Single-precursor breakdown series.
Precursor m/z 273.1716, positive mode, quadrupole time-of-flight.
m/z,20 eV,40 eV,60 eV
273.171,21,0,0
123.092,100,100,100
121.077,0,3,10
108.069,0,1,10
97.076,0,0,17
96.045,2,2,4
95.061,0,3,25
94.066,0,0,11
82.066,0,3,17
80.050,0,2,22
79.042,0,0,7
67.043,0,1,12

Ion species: [M+H]+. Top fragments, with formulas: 123.092 C7H11N2+, 121.077 C7H9N2+, 97.076 C5H9N2+, 95.061 C5H7N2+, 94.066 C6H8N+, 82.066 C5H8N+, 80.050 C5H6N+. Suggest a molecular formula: C15H20N4O. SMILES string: CCN(C(=O)C(C)n1nc(C)cc1C)c1ccncc1.
